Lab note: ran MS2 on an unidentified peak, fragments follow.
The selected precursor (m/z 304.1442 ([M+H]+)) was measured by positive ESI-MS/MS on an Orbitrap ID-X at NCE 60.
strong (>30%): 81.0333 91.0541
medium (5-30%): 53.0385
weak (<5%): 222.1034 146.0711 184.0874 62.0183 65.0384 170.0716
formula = C19H17N3O
smiles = c12ccccc1n(Cc1ccccc1)c(NCc1ccco1)n2
